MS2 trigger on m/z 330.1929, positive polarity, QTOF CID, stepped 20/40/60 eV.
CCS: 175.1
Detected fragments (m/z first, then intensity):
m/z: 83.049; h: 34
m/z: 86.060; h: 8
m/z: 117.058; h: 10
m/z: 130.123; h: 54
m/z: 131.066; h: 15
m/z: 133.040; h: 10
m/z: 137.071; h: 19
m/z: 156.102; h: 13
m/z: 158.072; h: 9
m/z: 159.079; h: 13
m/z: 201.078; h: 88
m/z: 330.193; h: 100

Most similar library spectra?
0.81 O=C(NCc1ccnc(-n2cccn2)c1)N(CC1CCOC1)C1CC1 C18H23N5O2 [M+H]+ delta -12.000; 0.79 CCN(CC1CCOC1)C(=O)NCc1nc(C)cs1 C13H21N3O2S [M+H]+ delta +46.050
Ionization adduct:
[M+H]+
Formula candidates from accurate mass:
C17H23N5O2 (+1.4 ppm), C12H26F3N5S (-1.5 ppm), C14H27ClF3N3 (+3.2 ppm), C9H27N7O4S (+3.3 ppm); 26 CHNOPSFCl formulas within 10 ppm
Anyone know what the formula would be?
C17H23N5O2
Determine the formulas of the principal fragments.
201.078 C10H9N4O+, 156.102 C8H14NO2+, 137.071 C7H9N2O+, 130.123 C7H16NO+, 83.049 C5H7O+
Assigned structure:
c1(-n2cccn2)cc(CNC(=O)N(CC)CC2CCOC2)ccn1
